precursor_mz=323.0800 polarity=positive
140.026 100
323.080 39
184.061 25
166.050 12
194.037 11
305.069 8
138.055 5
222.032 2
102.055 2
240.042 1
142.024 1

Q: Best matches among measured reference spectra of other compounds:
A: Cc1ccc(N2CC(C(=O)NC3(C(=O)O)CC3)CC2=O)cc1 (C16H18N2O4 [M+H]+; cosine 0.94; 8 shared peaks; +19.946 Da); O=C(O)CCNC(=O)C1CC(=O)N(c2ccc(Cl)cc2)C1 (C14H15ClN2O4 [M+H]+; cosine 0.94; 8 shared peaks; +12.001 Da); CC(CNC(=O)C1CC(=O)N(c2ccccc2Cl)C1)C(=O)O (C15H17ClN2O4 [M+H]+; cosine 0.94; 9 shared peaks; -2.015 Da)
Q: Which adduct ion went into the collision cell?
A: [M+H]+
Q: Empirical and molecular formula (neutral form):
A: C15H15ClN2O4
Q: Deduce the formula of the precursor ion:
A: C15H16ClN2O4+
Q: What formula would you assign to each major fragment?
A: 305.069 C15H14ClN2O3+, 194.037 C10H9ClNO+, 184.061 C8H10NO4+, 166.050 C8H8NO3+, 140.026 C7H7ClN+, 138.055 C7H8NO2+
Q: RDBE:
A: 9
Q: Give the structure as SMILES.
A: O=C(NC1(C(=O)O)CC1)C1CC(=O)N(c2ccc(Cl)cc2)C1
Q: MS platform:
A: Bruker timsTOF Pro 2
Q: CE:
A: 20 eV
Q: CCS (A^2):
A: 173.1
